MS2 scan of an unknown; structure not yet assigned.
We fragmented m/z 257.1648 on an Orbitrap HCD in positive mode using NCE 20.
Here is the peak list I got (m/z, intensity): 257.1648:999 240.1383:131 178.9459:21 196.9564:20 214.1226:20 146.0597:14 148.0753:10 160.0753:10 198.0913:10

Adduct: [M+H]+
Formula: C16H20N2O
Np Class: Alkaloids > Pseudoalkaloids > Terpenoid alkaloids
Smiles: CC1=CC2Cc3[nH]c(=O)ccc3C3(C1)NCCCC23
Name: huperzine b
